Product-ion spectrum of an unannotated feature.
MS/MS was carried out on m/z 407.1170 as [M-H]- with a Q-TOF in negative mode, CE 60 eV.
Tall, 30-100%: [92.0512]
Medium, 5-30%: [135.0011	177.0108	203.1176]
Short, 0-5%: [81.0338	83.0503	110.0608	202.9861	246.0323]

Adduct [M-H]- -> M = 407.1170 + 1.0073 = 408.1243 Da
Within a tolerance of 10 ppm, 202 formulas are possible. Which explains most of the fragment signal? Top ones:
C16H20F4N4O2S -0.1 ppm, 100%
C23H21ClN2O3 +0.5 ppm, 99%
C14H17FN10O2S +0.5 ppm, 100%
C18H18F2N4O5 -0.6 ppm, 100%
NOTE: C23H21ClN2O3 and C18H18F2N4O5 tie on coverage -> reporting C23H21ClN2O3 (+0.5 ppm, RDBE 14)
Peak-by-peak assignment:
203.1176 C12H15N2O-, loss of C11H5ClO2
177.0108 C10H6ClO-, loss of C13H14N2O2
110.0608 C6H8NO-, loss of C17H12ClNO2
92.0512 C6H6N-, loss of C17H14ClNO3
83.0503 C5H7O-, loss of C18H13ClN2O2
The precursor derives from 1-[5-(2-chlorophenyl)furan-2-carbonyl]-N-phenylpiperidine-3-carboxamide (C23H21ClN2O3), SMILES O=C(Nc1ccccc1)C1CCCN(C(=O)c2ccc(-c3ccccc3Cl)o2)C1.
